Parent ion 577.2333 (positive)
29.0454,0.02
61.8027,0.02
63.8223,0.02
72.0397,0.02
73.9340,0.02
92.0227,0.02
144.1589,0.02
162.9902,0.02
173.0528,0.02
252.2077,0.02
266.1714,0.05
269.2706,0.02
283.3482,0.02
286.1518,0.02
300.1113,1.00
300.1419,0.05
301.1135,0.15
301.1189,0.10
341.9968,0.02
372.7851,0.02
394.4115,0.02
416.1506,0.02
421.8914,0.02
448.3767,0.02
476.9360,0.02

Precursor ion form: [2M+Na]+. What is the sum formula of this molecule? C17H15N3O. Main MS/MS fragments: 300.1113 C17H15N3NaO+. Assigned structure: c1cccc(C(=O)Nc2c[nH]nc2-c2ccccc2)c1C. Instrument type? Bruker timsTOF Pro 2. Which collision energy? 20 eV. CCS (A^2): 290.9.
